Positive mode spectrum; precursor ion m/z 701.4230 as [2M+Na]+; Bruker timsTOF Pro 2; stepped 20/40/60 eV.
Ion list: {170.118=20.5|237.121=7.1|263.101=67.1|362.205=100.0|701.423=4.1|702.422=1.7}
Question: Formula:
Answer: C17H29N3O4
Question: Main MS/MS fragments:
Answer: 362.205 C17H29N3NaO4+, 263.101 C11H16N2NaO4+, 237.121 C10H18N2NaO3+, 170.118 C9H16NO2+
Question: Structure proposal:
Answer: N1(CC(=O)NC(=O)NC2CCCCC2)CCCC(C(=O)OCC)C1
